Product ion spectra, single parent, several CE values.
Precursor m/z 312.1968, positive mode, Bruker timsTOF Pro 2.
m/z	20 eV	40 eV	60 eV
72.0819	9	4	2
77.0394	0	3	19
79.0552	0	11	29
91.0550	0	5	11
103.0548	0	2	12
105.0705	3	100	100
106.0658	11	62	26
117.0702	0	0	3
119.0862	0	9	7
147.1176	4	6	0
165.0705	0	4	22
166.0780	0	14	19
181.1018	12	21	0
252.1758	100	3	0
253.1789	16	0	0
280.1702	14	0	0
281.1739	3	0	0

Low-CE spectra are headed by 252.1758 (C18H22N+); high-CE spectra are headed by 105.0705 (C8H9+).
ADDUCT	[M+H]+
FORMULA	C20H25NO2
SMILES	COC(C(=O)NCC(C)(C)c1cccc(C)c1)c1ccccc1
